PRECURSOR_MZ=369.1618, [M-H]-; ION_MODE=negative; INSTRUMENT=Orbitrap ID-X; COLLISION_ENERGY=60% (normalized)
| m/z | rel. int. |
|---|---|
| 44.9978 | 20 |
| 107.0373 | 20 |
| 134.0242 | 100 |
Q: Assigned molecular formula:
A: C21H23FN2O3
Q: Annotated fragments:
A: 134.0242 C7H4NO2-; 107.0373 C6H5NO-; 44.9978 CHO2-
Q: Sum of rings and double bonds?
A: 11
Q: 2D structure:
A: CC(c1ccccc1F)N1CCC(C(=O)Nc2ccc3c(c2)OCO3)CC1
